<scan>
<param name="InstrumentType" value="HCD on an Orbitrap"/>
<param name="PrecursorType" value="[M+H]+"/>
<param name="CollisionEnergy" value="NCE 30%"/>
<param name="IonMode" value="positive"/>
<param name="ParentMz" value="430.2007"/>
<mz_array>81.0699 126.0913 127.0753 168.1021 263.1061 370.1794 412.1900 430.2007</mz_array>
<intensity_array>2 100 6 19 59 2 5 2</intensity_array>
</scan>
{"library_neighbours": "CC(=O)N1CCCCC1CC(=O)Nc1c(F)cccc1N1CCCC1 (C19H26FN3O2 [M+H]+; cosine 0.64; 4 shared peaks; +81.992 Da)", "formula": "C22H28ClN5O2", "precursor_ion": "C22H29ClN5O2+", "fragments": "412.1900 C22H27ClN5O+; 263.1061 C13H16ClN4+; 168.1021 C9H14NO2+; 126.0913 C7H12NO+", "smiles": "CC(=O)NC1CCCC(C(=O)Nc2cc(-c3cnn4c3CC(C)(C)C4)c(Cl)cn2)C1"}
